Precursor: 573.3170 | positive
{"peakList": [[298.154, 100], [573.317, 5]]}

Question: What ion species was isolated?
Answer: [2M+Na]+
Question: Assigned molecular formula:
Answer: C15H21N3O2
Question: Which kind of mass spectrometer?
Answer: Bruker timsTOF Pro 2
Question: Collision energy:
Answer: 20 eV
Question: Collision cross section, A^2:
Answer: 244.4
